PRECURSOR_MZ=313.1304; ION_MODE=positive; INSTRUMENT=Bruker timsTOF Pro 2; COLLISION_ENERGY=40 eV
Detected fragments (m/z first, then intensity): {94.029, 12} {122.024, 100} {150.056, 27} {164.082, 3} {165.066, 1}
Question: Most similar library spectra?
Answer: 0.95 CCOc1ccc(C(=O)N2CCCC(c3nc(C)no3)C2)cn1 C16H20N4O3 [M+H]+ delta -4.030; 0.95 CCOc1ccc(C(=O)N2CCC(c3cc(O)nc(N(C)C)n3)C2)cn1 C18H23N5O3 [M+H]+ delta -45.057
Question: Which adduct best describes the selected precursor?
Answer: [M+H]+
Question: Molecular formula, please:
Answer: C16H16N4O3
Question: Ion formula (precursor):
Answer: C16H17N4O3+
Question: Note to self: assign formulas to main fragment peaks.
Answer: 164.082 C8H10N3O+, 150.056 C8H8NO2+, 122.024 C6H4NO2+, 94.029 C5H4NO+
Question: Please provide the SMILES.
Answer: CCOc1ccc(C(=O)Nc2cc(-c3ccco3)nn2C)cn1
